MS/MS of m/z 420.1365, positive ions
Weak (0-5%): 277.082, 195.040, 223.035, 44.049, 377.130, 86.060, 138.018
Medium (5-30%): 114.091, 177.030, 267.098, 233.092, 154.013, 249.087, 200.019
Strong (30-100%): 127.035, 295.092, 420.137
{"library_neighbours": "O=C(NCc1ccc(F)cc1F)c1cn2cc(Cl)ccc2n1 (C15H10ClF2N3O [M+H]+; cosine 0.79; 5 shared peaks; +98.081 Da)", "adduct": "[M+H]+", "formula": "C20H19F2N3O5", "class": "Pyridines and derivatives / Pyridinecarboxylic acids and derivatives", "smiles": "CC1CCOC2Cn3cc(C(=O)NCc4ccc(F)cc4F)c(=O)c(O)c3C(=O)N12", "name": "Dolutegravir", "instrument": "Orbitrap ID-X", "collision_energy": "merged NCE 20/30/45/60"}
